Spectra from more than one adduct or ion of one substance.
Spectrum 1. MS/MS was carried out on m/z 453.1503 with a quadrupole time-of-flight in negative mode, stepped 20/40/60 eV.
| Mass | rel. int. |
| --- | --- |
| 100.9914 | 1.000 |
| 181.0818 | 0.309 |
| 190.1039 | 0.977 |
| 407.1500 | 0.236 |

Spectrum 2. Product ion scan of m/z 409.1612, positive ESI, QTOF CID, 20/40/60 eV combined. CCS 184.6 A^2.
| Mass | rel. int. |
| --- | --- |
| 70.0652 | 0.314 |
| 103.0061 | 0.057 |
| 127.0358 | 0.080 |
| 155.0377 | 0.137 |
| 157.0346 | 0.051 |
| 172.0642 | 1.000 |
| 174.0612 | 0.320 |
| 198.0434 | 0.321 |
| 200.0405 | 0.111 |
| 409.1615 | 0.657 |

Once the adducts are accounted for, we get 408.1521 from 453.1503 as [M+HCOO]-; 408.1539 from 409.1612 as [M+H]+.
Neutral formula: C20H23ClF2N4O. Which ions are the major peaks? from the [M+HCOO]- precursor, 190.1039 C12H13FN-, 181.0818 C11H11F2-, 100.9914 C3H2ClN2-. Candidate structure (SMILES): O=C(NCC1(c2cccc(F)c2F)CCCC1)N1CCC(n2cc(Cl)cn2)C1.
